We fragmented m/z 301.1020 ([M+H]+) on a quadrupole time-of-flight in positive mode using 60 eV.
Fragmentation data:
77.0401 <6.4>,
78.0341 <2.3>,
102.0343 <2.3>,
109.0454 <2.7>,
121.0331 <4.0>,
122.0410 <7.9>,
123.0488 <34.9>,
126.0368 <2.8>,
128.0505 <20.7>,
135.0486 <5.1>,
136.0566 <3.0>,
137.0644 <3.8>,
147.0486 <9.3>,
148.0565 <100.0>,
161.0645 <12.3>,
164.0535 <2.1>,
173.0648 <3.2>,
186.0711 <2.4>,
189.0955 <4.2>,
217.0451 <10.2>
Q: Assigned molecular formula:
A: C13H17FN2O3S
Q: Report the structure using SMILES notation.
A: Fc1cc(S(=O)(=O)NC)ccc1N1CC2CCC(C1)O2
Q: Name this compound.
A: 3-fluoro-N-methyl-4-{8-oxa-3-azabicyclo[3.2.1]octan-3-yl}benzene-1-sulfonamide
